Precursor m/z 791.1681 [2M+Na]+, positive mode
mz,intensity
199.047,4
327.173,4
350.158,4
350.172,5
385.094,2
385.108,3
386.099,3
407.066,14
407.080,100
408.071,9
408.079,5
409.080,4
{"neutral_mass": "384.0892", "formula": "C18H16N4O4S", "instrument": "Bruker timsTOF Pro 2", "collision_energy": "40 eV"}
